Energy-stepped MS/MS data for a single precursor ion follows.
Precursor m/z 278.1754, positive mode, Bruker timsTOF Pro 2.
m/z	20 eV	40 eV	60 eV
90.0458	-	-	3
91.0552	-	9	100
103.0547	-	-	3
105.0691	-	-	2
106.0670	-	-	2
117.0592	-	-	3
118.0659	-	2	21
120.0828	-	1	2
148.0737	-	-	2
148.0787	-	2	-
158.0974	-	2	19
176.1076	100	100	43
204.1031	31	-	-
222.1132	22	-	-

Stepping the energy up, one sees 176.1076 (C11H14NO+) lose its lead to 91.0552 (C7H7+).
adduct	[M+H]+
fragments	222.1132 C12H16NO3+; 204.1031 C12H14NO2+; 176.1076 C11H14NO+; 158.0974 C11H12N+; 118.0659 C8H8N+; 91.0552 C7H7+
formula	C16H23NO3
smiles	CC(C)(C)OC(C(=O)N1CCC(O)C1)c1ccccc1
